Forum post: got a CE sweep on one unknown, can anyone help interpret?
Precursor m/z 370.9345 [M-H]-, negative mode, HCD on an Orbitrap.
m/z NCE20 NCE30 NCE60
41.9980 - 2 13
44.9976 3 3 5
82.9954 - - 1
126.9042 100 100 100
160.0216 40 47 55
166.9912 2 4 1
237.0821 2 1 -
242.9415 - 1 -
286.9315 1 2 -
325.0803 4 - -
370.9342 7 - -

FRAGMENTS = 126.9042 I-, 41.9980 CNO-
FORMULA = C12H9IN2O2S
SMILES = c1ccsc1C(=O)NNC(=O)c1ccccc1I
